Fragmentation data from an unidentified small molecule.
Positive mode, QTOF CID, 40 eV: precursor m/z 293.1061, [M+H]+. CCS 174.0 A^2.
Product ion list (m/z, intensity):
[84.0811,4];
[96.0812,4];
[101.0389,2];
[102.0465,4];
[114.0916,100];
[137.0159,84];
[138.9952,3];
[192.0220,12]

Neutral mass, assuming [M+H]+: 293.1061 - 1.0073 = 292.0988 Da.
Within 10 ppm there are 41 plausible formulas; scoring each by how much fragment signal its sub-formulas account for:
C10H14F2N4O4 +1.8 ppm, 99%
C15H17ClN2O2 +3.3 ppm, 100%
C14H17N2O3P +3.9 ppm, 100%
C13H13FN4O3 +5.7 ppm, 100%
C8H14ClFN8O +8.6 ppm, 99%
No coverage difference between C15H17ClN2O2 and C14H17N2O3P was observed; formula = C15H17ClN2O2 (+3.3 ppm, RDBE 8).
Fragment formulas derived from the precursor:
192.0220 C10H7ClNO+, loss of C5H11NO
114.0916 C6H12NO+, loss of C9H6ClNO
96.0812 C6H10N+, loss of C9H8ClNO2
84.0811 C5H10N+, loss of C10H8ClNO2; tetrahydropyridinium (piperidine type)
Fragment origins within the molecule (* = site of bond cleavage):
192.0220 *Cc1ncc(-c2ccc(Cl)cc2)o1
114.0916 *CN1CCCC(O)C1
96.0812 *CN1CCCC(*)C1
84.0811 *C1CCCN(*)C1
The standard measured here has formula C15H17ClN2O2 and structure OC1CCCN(Cc2ncc(-c3ccc(Cl)cc3)o2)C1.
